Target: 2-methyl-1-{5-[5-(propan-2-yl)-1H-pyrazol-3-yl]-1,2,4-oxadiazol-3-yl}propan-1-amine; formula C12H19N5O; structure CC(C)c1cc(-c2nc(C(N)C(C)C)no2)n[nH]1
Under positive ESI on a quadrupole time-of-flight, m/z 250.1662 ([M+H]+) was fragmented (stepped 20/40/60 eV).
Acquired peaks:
137.072 | 100
250.168 | 37 "C12H20N5O+"
97.076 | 30 "C5H9N2+"
233.142 | 29 "C12H17N4O+"
232.155 | 27 "C12H18N5+"
82.053 | 22
80.050 | 20 "C5H6N+"
82.065 | 6
